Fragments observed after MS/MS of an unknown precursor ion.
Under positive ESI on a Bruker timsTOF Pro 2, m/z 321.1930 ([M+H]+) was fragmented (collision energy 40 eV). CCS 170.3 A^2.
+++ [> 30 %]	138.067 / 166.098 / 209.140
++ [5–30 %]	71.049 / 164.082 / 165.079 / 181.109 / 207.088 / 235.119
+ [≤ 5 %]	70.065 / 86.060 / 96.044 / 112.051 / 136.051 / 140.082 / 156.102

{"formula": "C16H24N4O3", "smiles": "CCOc1ccnc(N2CCN(C(=O)CC3CCCO3)CC2)n1"}
